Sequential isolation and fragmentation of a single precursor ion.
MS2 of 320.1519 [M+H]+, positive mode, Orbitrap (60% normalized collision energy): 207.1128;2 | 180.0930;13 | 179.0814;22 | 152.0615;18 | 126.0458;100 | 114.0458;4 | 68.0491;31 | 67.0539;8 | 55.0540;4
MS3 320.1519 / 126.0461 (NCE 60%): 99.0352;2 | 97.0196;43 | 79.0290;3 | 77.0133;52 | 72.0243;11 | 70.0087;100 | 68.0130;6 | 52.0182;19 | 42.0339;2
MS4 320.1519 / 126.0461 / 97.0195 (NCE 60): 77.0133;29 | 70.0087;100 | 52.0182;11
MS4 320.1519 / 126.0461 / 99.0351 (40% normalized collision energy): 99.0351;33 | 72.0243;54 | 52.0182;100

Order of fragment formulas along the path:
C15H19FN5O2+, minus C10H14N2O2 gives C5H5FN3+, minus CH3N gives C4H2FN2+
C15H19FN5O2+, minus C10H14N2O2 gives C5H5FN3+, minus CHN gives C4H4FN2+
Q: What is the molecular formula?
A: C15H18FN5O2
Q: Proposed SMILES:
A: O=C1CN(C2CCN(c3ncncc3F)CC2)C(=O)N1C1CC1
Q: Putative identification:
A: 3-cyclopropyl-1-[1-(5-fluoropyrimidin-4-yl)piperidin-4-yl]imidazolidine-2,4-dione
